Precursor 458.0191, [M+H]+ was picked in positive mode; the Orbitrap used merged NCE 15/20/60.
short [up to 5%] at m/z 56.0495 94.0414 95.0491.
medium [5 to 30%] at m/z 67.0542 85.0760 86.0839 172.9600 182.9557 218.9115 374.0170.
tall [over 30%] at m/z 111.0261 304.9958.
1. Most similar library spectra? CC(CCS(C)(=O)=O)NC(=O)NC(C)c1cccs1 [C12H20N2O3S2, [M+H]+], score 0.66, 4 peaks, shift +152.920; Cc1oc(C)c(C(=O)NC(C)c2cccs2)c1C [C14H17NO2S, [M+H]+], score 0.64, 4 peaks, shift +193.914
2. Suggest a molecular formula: C17H20BrN3O3S2
3. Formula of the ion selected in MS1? C17H21BrN3O3S2+
4. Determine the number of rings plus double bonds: 9
5. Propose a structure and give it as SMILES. CC(NC(=O)N1CCN(S(=O)(=O)c2cccc(Br)c2)CC1)c1cccs1
